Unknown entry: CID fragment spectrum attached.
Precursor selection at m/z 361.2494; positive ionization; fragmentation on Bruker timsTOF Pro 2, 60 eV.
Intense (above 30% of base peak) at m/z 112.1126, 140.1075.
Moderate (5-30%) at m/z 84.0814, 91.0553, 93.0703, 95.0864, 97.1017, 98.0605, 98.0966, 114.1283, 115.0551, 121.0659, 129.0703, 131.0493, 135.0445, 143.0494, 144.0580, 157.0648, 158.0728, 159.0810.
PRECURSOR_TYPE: [M+H]+
Exact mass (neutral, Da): 360.2413
Give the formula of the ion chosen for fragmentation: C21H33N2O3+
Which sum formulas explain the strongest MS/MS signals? 140.1075 C8H14NO+; 112.1126 C7H14N+; 95.0864 C7H11+; 91.0553 C7H7+; 84.0814 C5H10N+
What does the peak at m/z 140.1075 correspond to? C8H14NO+
What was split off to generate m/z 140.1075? C13H19NO2
Molecular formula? C21H32N2O3
RDBE: 7
Structural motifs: methoxy; urea; benzene ring; long alkyl chain
2D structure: COc1ccccc1C1(CNC(=O)N2CCCCCCC2)CCOCC1
